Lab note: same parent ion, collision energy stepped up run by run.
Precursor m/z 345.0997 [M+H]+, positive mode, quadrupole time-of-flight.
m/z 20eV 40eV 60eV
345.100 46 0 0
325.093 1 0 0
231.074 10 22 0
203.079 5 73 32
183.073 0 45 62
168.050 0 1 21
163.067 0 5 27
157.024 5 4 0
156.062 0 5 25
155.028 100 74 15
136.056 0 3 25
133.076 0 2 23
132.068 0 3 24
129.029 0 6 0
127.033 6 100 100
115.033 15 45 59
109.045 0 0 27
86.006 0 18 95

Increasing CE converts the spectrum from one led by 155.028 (C6H7N2OS+) to one led by 127.033 (C5H7N2S+).
Annotate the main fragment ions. 231.074 C10H10F3N2O+, 203.079 C9H10F3N2+, 163.067 C9H8FN2+, 156.062 C8H8F2N+, 155.028 C6H7N2OS+, 133.076 C8H9N2+, 132.068 C8H8N2+, 127.033 C5H7N2S+. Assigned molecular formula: C14H15F3N4OS. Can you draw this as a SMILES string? CN(C(=O)Cn1nc(C(F)(F)F)c2c1CCCC2)c1nccs1.
